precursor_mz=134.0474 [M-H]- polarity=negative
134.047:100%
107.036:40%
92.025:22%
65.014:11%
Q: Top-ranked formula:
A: C5H5N5
Q: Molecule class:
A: Purines and purine derivatives
Q: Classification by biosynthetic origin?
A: Alkaloids; Pseudoalkaloids
Q: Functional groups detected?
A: imidazole; pyrimidine
Q: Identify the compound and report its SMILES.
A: Nc1ncnc2nc[nH]c12
Q: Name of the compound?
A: adenine
Q: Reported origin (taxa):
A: Homo sapiens, Escherichia coli, Caenorhabditis elegans and others
Q: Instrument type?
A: Orbitrap ID-X, MSn scans merged into one pseudo-MS2
Q: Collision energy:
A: stepped or merged NCE 20/40/45/60
